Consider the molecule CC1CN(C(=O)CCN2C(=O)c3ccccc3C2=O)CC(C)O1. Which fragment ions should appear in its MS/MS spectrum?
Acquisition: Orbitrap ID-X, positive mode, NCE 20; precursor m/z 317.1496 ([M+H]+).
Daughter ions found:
Medium [5-30%]:
160.039 [C9H6NO2+] 116.107 [C6H14NO+]
Strong [above 30% of base peak]:
202.050 [C11H8NO3+] 317.150 [C17H21N2O4+]
